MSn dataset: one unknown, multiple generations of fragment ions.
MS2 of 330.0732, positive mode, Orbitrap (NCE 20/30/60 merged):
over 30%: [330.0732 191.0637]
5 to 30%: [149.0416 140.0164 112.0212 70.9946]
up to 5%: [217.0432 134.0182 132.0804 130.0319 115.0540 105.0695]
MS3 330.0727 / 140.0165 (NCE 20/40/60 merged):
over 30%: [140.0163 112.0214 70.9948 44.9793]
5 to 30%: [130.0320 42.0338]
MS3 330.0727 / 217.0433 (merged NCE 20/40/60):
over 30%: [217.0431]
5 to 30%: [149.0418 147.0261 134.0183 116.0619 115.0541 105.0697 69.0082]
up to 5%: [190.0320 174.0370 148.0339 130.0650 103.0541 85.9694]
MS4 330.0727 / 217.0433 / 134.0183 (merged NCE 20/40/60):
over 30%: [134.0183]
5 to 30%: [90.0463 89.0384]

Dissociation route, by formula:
C16H16N3OS2+, minus C10H10N2S gives C6H6NOS+
C16H16N3OS2+, minus C5H7NS gives C11H9N2OS+
1. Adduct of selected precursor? [M+H]+
2. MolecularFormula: C16H15N3OS2
3. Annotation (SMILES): Cc1nc(CC(=O)Nc2nc(-c3ccccc3)c(C)s2)cs1
4. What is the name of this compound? 2-(2-METHYL-1,3-THIAZOL-4-YL)-N-(5-METHYL-4-PHENYL-1,3-THIAZOL-2-YL)ACETAMIDE
